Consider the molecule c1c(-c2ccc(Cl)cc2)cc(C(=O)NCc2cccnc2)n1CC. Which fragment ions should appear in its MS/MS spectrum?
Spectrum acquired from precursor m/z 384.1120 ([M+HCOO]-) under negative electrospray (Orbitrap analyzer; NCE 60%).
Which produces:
176.0262 (999), 44.9976 (552), 310.0739 (143, C17H13ClN3O-), 111.9953 (27)
